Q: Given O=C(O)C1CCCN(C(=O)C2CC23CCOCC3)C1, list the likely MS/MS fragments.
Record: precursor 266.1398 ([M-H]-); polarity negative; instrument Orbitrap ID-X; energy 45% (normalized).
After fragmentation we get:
m/z 41.998, intensità 37
m/z 81.070, intensità 53
m/z 93.070, intensità 62
m/z 108.045, intensità 4
m/z 111.081, intensità 8
m/z 124.076, intensità 100
m/z 128.071, intensità 10
m/z 154.087, intensità 15
m/z 192.138, intensità 13
m/z 222.149, intensità 30
